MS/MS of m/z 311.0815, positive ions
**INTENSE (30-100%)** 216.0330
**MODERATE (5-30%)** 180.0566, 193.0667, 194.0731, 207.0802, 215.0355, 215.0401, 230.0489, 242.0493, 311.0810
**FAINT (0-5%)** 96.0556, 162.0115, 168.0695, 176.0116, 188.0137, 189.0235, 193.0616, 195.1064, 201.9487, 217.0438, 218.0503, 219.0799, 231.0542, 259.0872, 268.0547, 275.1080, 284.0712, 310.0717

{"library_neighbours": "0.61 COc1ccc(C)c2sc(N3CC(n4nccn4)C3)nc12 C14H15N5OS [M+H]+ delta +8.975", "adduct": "[M+H]+", "neutral_mass": "310.0734", "candidate_formulas": "C15H11ClN6 (+2.7 ppm), C6H14ClF3N6O3 (-8.3 ppm), C14H18ClF3S (-8.9 ppm); 68 CHNOPSFCl formulas within 10 ppm", "formula": "C15H11ClN6", "precursor_ion": "C15H12ClN6+", "smiles": "N#Cc1cnc2c(Cl)cccc2c1N1CCn2ncnc2C1", "instrument": "Bruker timsTOF Pro 2", "collision_energy": "40 eV", "ccs": "242.2"}
